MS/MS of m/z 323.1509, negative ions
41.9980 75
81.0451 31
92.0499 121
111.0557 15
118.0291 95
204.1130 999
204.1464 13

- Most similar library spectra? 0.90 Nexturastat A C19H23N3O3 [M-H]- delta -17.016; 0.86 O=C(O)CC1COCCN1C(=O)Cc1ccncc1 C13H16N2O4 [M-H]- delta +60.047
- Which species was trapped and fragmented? [M-H]-
- neutral_monoisotopic_mass: 324.1586
- From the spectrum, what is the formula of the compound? C18H20N4O2
- Which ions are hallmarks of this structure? 41.9980 = cyanate
- How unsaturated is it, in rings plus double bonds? 11
- Substructure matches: urea; benzene ring; piperazine
- SMILES: O=C(Nc1ccccc1)N1CCN(C(=O)Nc2ccccc2)CC1
- Compound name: 1,4-Piperazinedicarboxanilide
- Which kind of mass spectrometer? Orbitrap ID-X
- Which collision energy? merged NCE 15/20/60
